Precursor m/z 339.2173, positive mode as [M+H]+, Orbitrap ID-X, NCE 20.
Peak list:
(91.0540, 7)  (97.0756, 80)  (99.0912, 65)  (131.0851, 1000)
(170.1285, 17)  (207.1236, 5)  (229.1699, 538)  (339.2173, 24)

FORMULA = C20H26N4O
GROUPS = tertiary amine; benzene ring; piperazine
SMILES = n1c(C2CC2)noc1C1CN(CC(C)=Cc2ccccc2)CCN1C
